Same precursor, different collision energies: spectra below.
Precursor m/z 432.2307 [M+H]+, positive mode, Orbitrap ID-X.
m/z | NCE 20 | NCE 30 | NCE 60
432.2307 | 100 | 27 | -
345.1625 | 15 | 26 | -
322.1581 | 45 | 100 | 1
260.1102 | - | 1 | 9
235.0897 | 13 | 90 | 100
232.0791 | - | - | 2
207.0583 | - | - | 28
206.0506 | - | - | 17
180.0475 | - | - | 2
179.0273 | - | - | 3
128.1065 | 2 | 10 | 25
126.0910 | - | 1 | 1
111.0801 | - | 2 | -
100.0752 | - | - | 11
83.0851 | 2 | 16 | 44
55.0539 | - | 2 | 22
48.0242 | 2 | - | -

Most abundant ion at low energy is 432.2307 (C23H34N3O3S+); at high energy it is 235.0897 (C12H15N2OS+).
Formula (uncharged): C23H33N3O3S. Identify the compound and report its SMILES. C1CCC(C(=O)N(CCCN2CCOCC2)c2nc3c(OCC)cccc3s2)CC1.
